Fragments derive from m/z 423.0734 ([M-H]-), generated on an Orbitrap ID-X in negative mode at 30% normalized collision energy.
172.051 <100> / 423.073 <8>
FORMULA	C18H15F3N4O3S
SMILES	O=S(=O)(NCCn1ccn2nc(-c3ccco3)cc12)c1ccc(C(F)(F)F)cc1
